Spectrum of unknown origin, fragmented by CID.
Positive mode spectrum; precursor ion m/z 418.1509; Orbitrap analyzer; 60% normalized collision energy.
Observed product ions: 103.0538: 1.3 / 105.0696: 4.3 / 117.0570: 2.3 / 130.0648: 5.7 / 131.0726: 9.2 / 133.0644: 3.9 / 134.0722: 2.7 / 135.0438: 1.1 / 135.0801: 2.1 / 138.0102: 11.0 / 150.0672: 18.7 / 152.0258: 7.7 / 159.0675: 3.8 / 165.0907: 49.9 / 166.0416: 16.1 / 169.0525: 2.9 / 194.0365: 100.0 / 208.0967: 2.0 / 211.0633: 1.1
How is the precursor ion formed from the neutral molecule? [M+H]+
What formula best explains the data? C21H24ClN3O4
What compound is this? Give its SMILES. c1(CCNC(=O)NC2CC(=O)N(c3ccc(Cl)cc3)C2)ccc(OC)c(OC)c1
